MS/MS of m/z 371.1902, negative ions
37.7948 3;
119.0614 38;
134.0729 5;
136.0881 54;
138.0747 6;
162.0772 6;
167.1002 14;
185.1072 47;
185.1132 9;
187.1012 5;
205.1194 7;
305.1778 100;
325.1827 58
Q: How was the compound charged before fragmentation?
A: [M+HCOO]-
Q: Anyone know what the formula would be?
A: C16H24F2N4O
Q: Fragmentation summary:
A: 325.1827 C16H23F2N4O-, 305.1778 C16H22FN4O-, 136.0881 C7H10N3-
Q: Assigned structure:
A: O=C(NCCC1CCC(F)(F)CC1)NC1CCc2[nH]ncc2C1
Q: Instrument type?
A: Bruker timsTOF Pro 2
Q: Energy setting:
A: 40 eV
Q: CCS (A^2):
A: 187.7
